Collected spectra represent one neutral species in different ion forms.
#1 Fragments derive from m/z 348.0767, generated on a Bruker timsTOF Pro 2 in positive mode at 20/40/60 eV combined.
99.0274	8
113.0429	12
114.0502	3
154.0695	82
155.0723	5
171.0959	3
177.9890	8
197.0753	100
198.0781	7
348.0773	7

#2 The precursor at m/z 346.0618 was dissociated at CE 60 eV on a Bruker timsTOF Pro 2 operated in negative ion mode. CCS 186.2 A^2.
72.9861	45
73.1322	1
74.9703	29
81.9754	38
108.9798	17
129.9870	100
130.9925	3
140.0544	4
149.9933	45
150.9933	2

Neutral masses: 347.0694 from 348.0767 as [M+H]+, 347.0691 from 346.0618 as [M-H]-.
Provide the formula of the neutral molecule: C12H15F2N5OS2
Assigned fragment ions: from the [M-H]- precursor, 149.9933 C3H2F2N3S-, 140.0544 C7H10NS-, 129.9870 C3HFN3S-, 81.9754 C3NS-
Propose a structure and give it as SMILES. CC(C)(C)c1csc(CNC(=O)Nc2nnc(C(F)F)s2)n1
